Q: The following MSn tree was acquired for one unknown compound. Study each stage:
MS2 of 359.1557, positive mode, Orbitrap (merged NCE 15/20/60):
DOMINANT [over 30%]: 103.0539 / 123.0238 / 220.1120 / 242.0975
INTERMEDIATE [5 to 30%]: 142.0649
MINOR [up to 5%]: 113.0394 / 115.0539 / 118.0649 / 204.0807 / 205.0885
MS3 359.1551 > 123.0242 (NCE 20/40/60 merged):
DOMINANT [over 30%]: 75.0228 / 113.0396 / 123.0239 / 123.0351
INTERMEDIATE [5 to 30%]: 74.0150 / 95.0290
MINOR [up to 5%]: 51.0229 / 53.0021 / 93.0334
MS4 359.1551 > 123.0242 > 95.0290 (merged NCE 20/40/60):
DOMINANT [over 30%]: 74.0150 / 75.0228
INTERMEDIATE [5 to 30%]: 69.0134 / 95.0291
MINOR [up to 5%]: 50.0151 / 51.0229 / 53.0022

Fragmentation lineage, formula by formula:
C23H20FN2O+ -(C16H16N2)-> C7H4FO+ -(CO)-> C6H4F+
Question: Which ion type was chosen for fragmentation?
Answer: [M+H]+
Question: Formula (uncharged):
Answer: C23H19FN2O
Question: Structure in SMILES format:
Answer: O=C(NCC(c1ccccc1)c1c[nH]c2ccccc12)c1ccc(F)cc1
